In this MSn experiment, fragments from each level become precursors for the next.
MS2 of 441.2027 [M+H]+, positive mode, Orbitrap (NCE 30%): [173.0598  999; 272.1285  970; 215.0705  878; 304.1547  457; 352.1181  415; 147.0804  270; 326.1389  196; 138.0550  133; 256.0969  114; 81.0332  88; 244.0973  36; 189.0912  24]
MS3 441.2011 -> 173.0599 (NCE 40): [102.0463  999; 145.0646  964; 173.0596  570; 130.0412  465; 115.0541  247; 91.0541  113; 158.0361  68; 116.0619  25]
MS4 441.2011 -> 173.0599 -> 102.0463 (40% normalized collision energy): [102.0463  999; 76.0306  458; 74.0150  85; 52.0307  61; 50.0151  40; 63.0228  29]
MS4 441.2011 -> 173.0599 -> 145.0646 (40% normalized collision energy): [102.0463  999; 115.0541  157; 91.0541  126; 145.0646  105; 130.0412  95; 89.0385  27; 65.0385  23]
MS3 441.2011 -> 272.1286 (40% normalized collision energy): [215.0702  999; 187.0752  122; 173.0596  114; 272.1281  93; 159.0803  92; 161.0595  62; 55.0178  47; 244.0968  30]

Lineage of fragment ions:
C24H29N2O6+ -(C13H20N2O4)-> C11H9O2+ -(C3H3O2)-> C8H6+
C24H29N2O6+ -(C13H20N2O4)-> C11H9O2+ -(CO)-> C10H9O+
C24H29N2O6+ -(C8H11NO3)-> C16H18NO3+
formula	C24H28N2O6
smiles	COCCCNC(=O)C1CCC(=O)N(c2ccc3c(c2)OCO3)C1c1ccc(OC)cc1
name	1-(2H-1,3-BENZODIOXOL-5-YL)-2-(4-METHOXYPHENYL)-N-(3-METHOXYPROPYL)-6-OXOPIPERIDINE-3-CARBOXAMIDE
